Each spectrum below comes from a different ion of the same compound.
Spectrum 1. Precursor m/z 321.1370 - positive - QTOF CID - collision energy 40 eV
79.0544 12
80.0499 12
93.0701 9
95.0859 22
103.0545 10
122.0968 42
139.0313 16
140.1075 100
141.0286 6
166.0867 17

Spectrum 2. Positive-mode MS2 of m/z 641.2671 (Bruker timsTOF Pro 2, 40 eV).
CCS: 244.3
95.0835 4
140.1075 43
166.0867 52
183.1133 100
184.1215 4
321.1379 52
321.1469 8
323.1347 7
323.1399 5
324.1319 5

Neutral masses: 320.1297 from 321.1370 as [M+H]+; 320.1299 from 641.2671 as [2M+H]+.
FORMULA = C17H21ClN2O2
FRAGMENTS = from the [2M+H]+ precursor, 184.1215 C9H16N2O2+; 183.1133 C9H15N2O2+; 166.0867 C9H12NO2+; 140.1075 C8H14NO+
NAME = N-[1-(3-chlorophenyl)ethyl]-10-oxa-4-azatricyclo[5.2.1.0,2,6]decane-4-carboxamide
SMILES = CC(NC(=O)N1CC2C3CCC(O3)C2C1)c1cccc(Cl)c1
